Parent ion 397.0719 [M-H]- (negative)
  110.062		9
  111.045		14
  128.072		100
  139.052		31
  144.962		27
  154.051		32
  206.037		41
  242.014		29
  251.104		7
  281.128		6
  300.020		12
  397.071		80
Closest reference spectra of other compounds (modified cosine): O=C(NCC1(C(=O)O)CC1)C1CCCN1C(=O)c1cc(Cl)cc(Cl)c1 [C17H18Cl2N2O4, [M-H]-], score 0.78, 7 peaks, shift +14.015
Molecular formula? C18H20Cl2N2O4
Which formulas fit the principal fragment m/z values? 206.037 C11H9ClNO-, 154.051 C7H8NO3-, 128.072 C6H10NO2-
Inferred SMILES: O=C(O)C1CCC(NC(=O)C2CCCN2C(=O)c2cc(Cl)cc(Cl)c2)C1
Instrument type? Bruker timsTOF Pro 2
Energy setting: 40 eV
Collision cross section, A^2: 190.7
